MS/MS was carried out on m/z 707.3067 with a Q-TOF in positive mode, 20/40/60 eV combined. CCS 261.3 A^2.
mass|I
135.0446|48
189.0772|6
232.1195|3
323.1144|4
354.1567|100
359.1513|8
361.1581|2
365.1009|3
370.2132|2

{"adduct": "[2M+H]+", "formula": "C18H19N5O3", "groups": "amide, benzene ring, pyrazole", "smiles": "CN(Cc1ccc2c(c1)OCO2)C(=O)c1cn(C)nc1-c1cnn(C)c1"}
